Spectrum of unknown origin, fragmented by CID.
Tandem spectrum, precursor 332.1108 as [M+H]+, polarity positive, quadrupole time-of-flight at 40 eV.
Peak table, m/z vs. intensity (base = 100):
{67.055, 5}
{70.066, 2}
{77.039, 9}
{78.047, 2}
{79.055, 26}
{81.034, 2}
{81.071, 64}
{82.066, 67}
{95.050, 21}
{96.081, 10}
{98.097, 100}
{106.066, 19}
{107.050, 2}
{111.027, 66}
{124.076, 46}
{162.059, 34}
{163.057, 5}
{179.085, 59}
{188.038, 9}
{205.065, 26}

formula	C13H21N3O3S2
smiles	NS(=O)(=O)CC1CCN(C(=O)NCCc2cccs2)CC1
